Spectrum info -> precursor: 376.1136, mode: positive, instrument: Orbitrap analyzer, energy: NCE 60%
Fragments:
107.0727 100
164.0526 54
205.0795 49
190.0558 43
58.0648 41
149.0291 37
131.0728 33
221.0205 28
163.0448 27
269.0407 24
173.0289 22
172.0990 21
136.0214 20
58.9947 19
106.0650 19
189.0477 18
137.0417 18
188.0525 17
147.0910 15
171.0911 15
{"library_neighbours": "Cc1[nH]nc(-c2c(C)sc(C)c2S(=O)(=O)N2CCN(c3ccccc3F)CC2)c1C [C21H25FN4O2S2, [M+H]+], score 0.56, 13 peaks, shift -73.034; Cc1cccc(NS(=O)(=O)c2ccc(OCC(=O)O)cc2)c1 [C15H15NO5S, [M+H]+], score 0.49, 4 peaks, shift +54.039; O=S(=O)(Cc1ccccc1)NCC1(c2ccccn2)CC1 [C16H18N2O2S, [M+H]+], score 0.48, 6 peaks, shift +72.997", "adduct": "[M+H]+", "candidate_formulas": "C11H24ClFN5O2PS (+0.6 ppm), C19H22NO3PS (+1.4 ppm), C17H23ClFNO3S (-2.1 ppm), C18H21N3O2S2 (-3.2 ppm), C11H23Cl2N5O5 (-3.5 ppm); 58 CHNOPSFCl formulas within 5 ppm", "formula": "C18H21N3O2S2", "smiles": "Cc1cccc(NS(=O)(=O)c2c(C)sc(C)c2-c2n[nH]c(C)c2C)c1", "name": "4-(3,4-DIMETHYL-1H-PYRAZOL-5-YL)-2,5-DIMETHYL-N-(3-METHYLPHENYL)THIOPHENE-3-SULFONAMIDE"}
